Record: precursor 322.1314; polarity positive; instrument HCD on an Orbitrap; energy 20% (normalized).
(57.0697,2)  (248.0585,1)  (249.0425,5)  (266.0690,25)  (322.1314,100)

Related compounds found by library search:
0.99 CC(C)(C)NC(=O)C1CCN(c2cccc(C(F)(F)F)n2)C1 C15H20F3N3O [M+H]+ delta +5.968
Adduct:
[M+H]+
What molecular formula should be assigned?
C16H20ClN3O2
Detected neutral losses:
C4H8 (butene) to 266.0690
Canonical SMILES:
CC(C)(C)NC(=O)C1CCN(c2nc3ccc(Cl)cc3o2)C1
Best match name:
N-tert-butyl-1-(6-chloro-1,3-benzoxazol-2-yl)pyrrolidine-3-carboxamide
